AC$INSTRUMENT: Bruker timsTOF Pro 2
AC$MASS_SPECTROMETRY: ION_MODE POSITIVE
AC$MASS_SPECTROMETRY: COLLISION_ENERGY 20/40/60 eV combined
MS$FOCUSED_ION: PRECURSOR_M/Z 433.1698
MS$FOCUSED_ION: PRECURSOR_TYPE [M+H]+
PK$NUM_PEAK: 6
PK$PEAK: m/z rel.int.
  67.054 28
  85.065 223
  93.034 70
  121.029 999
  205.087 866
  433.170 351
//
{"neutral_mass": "432.1616", "precursor_ion": "C23H27ClFN2O3+", "fragments": "205.087 C12H13O3+; 121.029 C7H5O2+; 93.034 C6H5O+; 85.065 C5H9O+", "formula": "C23H26ClFN2O3", "rdbe": "11", "groups": "amide, tertiary amine, benzene ring, piperazine, aryl fluoride, aryl chloride", "smiles": "C1(COc2ccc(C(=O)N3CCN(Cc4c(F)cccc4Cl)CC3)cc2)CCCO1"}
